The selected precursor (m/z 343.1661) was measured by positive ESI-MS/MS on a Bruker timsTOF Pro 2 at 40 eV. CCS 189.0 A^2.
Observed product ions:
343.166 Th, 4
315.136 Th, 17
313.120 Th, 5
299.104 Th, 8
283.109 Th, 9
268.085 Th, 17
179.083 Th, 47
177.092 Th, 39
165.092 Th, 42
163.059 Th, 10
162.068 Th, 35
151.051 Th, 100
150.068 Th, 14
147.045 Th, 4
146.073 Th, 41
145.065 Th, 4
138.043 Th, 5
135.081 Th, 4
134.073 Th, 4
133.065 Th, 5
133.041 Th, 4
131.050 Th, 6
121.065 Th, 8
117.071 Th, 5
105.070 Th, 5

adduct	[M+H]+
formula	C19H22N2O4
smiles	COc1cc2c(cc1OC)CCN(c1ccc(C(=O)OCC)cn1)C2
